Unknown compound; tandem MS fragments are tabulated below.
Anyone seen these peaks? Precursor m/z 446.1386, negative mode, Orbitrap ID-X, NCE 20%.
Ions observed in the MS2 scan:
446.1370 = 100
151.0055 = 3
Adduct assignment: [M-H]-
Formula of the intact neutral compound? C24H22ClN5O2
SMILES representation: COc1ccc(-c2cc(N3CCC(C(=O)Nc4cc(Cl)ccc4C#N)CC3)ncn2)cc1
